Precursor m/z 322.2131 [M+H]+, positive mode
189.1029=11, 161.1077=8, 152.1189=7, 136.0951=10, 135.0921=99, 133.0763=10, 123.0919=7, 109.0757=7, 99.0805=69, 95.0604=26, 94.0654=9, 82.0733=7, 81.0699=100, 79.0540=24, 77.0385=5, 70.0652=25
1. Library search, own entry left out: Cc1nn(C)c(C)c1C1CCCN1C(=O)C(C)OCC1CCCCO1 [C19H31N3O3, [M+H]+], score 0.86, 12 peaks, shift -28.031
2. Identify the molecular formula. C17H27N3O3
3. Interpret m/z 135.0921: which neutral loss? C9H17NO3
4. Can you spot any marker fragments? 70.0652 = pyrrolinium (proline/pyrrolidine immonium)
5. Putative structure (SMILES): CC(OCC1CCCCO1)C(=O)N1CCCC1c1cnn(C)c1
6. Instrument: Bruker timsTOF Pro 2
7. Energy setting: 40 eV
8. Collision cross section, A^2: 178.3
